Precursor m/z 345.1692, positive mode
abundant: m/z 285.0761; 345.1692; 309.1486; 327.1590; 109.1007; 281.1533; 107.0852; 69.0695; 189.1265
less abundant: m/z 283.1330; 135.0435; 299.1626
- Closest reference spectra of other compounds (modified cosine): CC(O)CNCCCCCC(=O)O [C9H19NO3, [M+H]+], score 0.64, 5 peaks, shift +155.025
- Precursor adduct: [M+H-H2O]+
- Formulas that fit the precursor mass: C20H26O6 (-1.2 ppm), C17H27FO7 (-4.4 ppm), C16H28ClFN4S (+4.9 ppm); 33 CHNOPSFCl formulas within 5 ppm
- Formula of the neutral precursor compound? C20H26O6
- Formula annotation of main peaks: 327.1590 C20H23O4+, 309.1486 C20H21O3+, 109.1007 C8H13+
- Top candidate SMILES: C=C1C(=O)C23C(=O)OC4CCC(C)(C)C5C(O)OCC45C2CCC1C3O
- Name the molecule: Enmein, 13-deoxy-19-hydroxy-, (19R)-
- MS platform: Orbitrap ID-X
- Energy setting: 20% (normalized)
